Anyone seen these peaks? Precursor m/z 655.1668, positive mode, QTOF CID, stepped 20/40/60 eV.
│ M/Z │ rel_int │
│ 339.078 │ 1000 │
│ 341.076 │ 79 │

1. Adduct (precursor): [2M+Na]+
2. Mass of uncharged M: 316.0882
3. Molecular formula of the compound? C16H16N2O3S
